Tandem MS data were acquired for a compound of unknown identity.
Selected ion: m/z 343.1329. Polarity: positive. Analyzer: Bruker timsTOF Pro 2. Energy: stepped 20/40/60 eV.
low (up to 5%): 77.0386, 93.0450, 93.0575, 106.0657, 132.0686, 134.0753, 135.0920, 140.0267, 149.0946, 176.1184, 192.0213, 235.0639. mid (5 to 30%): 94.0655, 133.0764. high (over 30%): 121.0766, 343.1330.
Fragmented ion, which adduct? [M+H]+
Exact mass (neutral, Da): 342.1247
Can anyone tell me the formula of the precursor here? C18H20ClN4O+
Major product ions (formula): 133.0764 C8H9N2+, 132.0686 C8H8N2+, 121.0766 C7H9N2+, 94.0655 C6H8N+
Which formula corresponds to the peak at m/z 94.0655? C6H8N+
Which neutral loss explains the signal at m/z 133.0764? C10H11ClN2O
Anyone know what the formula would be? C18H19ClN4O
Unsaturation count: 11
Present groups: lactam, tertiary amine, aniline nitrogen, benzene ring, pyridine, aryl chloride
Putative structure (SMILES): c1cnc2c(c1N)CN(C1CCN(c3ccc(Cl)cc3)C1=O)CC2
